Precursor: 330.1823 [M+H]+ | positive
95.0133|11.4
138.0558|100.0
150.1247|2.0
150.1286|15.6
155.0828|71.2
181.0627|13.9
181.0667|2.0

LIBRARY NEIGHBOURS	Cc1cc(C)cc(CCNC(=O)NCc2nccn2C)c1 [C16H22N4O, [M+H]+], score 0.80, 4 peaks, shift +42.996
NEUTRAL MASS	329.1739
CANDIDATE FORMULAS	C15H24FN3O4 (-0.2 ppm), C18H23N3O3 (+3.3 ppm), C16H25F2N3S (+3.9 ppm), C14H27F3NO2P (+5.7 ppm), C11H28FN5OS2 (+9.4 ppm); 35 CHNOPSFCl formulas within 10 ppm
FORMULA	C18H23N3O3
GROUPS	amide, urea, benzene ring, furan
SMILES	CC(CCc1ccccc1)NC(=O)NCCNC(=O)c1ccco1
INSTRUMENT	Bruker timsTOF Pro 2
COLLISION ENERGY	20 eV
CCS	178.7
